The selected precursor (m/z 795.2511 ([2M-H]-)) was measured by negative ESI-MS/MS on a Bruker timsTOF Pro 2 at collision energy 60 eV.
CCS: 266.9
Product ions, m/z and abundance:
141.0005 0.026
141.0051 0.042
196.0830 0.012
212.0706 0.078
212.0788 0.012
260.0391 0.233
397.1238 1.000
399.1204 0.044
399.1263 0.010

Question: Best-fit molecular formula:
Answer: C21H22N2O4S
Question: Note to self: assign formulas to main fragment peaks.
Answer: 260.0391 C13H10NO3S-
Question: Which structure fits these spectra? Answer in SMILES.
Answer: O=C(Nc1ccccc1)c1ccc(S(=O)(=O)N2CC3CC4CC3C2C4O)cc1
Question: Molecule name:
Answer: 4-({2-hydroxy-4-azatricyclo[4.2.1.0,3,7]nonan-4-yl}sulfonyl)-N-phenylbenzamide
